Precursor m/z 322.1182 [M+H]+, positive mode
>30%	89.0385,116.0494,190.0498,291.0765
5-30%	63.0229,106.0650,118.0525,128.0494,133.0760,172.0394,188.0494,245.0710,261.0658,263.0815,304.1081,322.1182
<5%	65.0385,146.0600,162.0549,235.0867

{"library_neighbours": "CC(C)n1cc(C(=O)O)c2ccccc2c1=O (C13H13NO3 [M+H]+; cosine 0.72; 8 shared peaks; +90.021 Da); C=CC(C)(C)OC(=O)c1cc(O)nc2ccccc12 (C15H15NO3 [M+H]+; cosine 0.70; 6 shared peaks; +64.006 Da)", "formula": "C18H15N3O3", "fragments": "291.0765 C17H11N2O3+; 172.0394 C10H6NO2+; 133.0760 C8H9N2+; 116.0494 C8H6N+; 89.0385 C7H5+", "groups": "amide, benzene ring, pyridine", "smiles": "c1cccc2cc(C(=O)Nc3cccc(C(=O)NC)c3)c(=O)[nH]c12", "instrument": "Orbitrap ID-X, MSn scans merged into one pseudo-MS2", "collision_energy": "NCE 15/20/40/60 merged"}
